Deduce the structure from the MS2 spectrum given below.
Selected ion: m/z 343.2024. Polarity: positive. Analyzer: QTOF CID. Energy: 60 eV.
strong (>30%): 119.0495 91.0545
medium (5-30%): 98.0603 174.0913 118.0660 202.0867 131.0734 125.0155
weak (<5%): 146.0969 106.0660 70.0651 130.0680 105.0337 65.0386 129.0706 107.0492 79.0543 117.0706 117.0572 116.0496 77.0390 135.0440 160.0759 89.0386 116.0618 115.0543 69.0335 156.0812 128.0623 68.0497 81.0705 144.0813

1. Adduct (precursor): [M+H]+
2. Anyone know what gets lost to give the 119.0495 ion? C12H20N2O2
3. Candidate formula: C20H26N2O3
4. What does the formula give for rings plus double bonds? 9
5. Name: 1-{[3-(octahydro-2H-1,4-benzoxazine-4-carbonyl)phenyl]methyl}pyrrolidin-2-one
6. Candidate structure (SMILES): O=C1CCCN1Cc1cccc(C(=O)N2CCOC3CCCCC32)c1
